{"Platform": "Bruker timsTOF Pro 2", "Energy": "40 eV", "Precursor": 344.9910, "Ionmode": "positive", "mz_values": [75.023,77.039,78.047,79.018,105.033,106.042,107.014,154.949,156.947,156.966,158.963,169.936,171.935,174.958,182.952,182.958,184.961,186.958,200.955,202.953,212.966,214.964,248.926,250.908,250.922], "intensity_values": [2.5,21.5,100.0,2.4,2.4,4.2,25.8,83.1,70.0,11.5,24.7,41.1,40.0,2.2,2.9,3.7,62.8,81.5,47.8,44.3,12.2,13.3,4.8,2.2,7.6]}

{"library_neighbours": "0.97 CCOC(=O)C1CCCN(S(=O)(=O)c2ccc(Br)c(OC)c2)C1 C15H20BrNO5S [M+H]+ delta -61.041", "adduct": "[M+H]+", "neutral_mass": "343.9830", "formula": "C12H13BrN2O3S", "fragments": "184.961 C7H6BrO+; 154.949 C6H4Br+; 78.047 C6H6+", "smiles": "COc1cc(S(=O)(=O)n2nc(C)cc2C)ccc1Br"}
